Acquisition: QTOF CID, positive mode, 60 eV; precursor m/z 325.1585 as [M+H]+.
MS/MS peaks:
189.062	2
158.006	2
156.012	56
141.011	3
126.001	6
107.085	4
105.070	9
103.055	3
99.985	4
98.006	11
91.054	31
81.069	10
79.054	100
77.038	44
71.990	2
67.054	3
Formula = C16H24N2O3S
Smiles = CCOC1CC(NC(=O)c2csc(COC)n2)C12CCCC2
